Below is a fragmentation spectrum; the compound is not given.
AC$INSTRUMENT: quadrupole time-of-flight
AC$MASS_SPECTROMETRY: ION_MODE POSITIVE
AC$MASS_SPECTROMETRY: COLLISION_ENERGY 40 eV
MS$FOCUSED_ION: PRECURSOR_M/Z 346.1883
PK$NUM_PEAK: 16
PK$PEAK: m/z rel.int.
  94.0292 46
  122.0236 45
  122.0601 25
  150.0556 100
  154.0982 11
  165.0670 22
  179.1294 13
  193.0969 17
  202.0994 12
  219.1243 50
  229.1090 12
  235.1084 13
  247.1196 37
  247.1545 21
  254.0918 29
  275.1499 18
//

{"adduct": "[M+H]+", "neutral_mass": "345.1801", "formula": "C17H23N5O3", "rdbe": "9", "groups": "amide, pyridine, morpholine", "smiles": "c1(OCC)cc(C(=O)N2CCOC(c3nc(CCC)n[nH]3)C2)ccn1"}
